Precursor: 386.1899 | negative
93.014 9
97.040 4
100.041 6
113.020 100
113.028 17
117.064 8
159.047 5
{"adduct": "[M+HCOO]-", "formula": "C17H25F2N3O2", "precursor_ion": "C18H26F2N3O4-", "groups": "alcohol; tertiary amine; urea; benzene ring; pyrrolidine; aryl fluoride", "smiles": "CC(C)N1CCC(NC(=O)NCCCO)C1c1ccc(F)c(F)c1", "instrument": "Bruker timsTOF Pro 2", "collision_energy": "60 eV", "ccs": "190.6"}
